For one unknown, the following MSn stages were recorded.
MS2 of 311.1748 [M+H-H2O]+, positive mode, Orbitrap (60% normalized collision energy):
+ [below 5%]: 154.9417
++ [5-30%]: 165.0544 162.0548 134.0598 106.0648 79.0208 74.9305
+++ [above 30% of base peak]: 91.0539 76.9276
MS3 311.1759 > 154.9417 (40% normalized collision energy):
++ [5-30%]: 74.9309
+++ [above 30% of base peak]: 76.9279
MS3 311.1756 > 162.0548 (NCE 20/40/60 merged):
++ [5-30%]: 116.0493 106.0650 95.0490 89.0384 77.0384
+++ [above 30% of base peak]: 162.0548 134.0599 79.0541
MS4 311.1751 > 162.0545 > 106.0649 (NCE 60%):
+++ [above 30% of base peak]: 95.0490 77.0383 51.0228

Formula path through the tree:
C19H23N2O2+ -(C10H15N)-> C9H8NO2+ -(C2O2)-> C7H8N+
1. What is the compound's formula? C19H24N2O3
2. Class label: Benzene and substituted derivatives / Benzoic acids and derivatives
3. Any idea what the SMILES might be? CC(CCc1ccccc1)NCC(O)c1ccc(O)c(C(N)=O)c1
4. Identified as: labetalol
